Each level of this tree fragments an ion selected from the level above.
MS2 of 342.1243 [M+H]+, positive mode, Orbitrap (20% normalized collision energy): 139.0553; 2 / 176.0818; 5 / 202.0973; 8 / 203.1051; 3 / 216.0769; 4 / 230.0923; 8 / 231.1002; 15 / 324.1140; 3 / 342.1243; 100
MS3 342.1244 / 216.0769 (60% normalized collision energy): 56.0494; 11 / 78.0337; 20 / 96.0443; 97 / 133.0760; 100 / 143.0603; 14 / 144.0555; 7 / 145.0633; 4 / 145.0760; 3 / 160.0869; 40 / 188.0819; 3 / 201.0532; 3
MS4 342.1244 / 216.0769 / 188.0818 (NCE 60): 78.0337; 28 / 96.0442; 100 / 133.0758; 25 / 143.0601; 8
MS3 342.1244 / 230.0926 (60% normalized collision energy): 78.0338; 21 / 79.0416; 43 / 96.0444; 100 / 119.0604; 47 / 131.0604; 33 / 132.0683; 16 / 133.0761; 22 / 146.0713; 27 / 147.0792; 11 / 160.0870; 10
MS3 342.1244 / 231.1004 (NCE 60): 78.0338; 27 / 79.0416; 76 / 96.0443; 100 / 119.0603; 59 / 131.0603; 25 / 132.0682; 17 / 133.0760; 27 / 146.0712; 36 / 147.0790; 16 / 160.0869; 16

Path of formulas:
C18H17FN3O3+, minus C7H7FO gives C11H10N3O2+, minus CO gives C10H10N3O+
C18H17FN3O3+, minus C6H5FO gives C12H12N3O2+
Which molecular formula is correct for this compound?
C18H16FN3O3
Any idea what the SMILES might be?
Cc1nc2ccccn2c(=O)c1NC(=O)C(C)Oc1ccccc1F
